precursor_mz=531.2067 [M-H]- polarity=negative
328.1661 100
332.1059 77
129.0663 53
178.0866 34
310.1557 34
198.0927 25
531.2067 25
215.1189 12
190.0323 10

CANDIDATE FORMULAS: C16H37ClF3N6O6P (-2.5 ppm), C29H35ClF2N2OS (+2.5 ppm), C26H33FN4O5S (-3.0 ppm), C13H32F4N10O6S (-4.4 ppm); 209 CHNOPSFCl formulas within 5 ppm
FORMULA: C26H33FN4O5S
SMILES: Cc1ncsc1-c1ccc(CNC(=O)C2CC(O)CN2C(=O)C(NC(=O)C2(F)CC2)C(C)(C)C)c(O)c1
INSTRUMENT: Orbitrap ID-X
COLLISION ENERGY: NCE 30%
